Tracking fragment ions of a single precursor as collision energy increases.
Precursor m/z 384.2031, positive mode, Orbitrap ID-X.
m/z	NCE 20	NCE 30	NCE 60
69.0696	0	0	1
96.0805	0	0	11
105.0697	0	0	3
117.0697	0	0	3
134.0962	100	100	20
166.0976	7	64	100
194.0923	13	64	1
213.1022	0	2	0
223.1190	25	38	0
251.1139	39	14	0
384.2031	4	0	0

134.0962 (C9H12N+) rules the low-energy spectrum, and 166.0976 (C8H12N3O+) rules the high-energy one.
- Which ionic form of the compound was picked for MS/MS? [M+H]+
- Main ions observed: 251.1139 C11H15N4O3+, 223.1190 C10H15N4O2+, 194.0923 C9H12N3O2+, 166.0976 C8H12N3O+, 134.0962 C9H12N+
- Molecular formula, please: C20H25N5O3
- Structure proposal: O=C(Cn1nc2n(c1=O)CCCCC2)NCC(=O)N1CCc2ccccc2C1
